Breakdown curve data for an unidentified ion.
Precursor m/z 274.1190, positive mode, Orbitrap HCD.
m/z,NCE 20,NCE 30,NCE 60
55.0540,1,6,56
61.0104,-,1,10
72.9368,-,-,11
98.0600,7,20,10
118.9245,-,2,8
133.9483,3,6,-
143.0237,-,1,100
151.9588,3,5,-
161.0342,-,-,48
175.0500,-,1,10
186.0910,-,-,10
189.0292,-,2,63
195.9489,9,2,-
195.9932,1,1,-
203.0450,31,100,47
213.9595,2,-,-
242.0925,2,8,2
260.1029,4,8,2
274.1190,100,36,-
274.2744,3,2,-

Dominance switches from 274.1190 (C14H16N3O3+) to 143.0237 (C8H3N2O+) across the collision energy range.
Question: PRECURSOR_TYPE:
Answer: [M+H]+
Question: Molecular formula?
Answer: C14H15N3O3
Question: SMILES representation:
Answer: COC(=O)c1n[nH]c2ccc(C(=O)N3CCCC3)cc12
